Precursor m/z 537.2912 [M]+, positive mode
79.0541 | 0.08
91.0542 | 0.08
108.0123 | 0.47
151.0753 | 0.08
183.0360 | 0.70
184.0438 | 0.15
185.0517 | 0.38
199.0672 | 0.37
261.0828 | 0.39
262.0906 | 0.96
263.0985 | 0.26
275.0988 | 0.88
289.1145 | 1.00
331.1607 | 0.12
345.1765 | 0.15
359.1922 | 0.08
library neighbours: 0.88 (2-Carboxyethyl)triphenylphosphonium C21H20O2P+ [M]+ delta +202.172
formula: C36H42O2P+
smiles: CC1=C(C)C(=O)C(CCCCCCCCCC[P+](c2ccccc2)(c2ccccc2)c2ccccc2)=CC1=O
name: SKQ-1 ion
instrument: Orbitrap ID-X
collision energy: NCE 75
